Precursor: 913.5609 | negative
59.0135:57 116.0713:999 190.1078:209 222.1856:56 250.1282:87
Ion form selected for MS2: [M+HCOO]-. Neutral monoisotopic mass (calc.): 868.5660. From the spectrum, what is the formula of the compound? C46H80N2O13. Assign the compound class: Organic oxygen compounds > Organooxygen compounds > Carbohydrates and carbohydrate conjugates. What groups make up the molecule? lactone, ketone, alcohol, methoxy, tertiary amine, piperidine. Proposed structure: CCC1OC(=O)CC(O)C(C)C(OC2OC(C)C(O)C(N(C)C)C2O)C(CCN2CC(C)CC(C)C2)CC(C)C(=O)C=CC(C)=CC1COC1OC(C)C(O)C(OC)C1OC. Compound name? Tilmicosin. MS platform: Orbitrap ID-X. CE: NCE 15/20/60 merged.
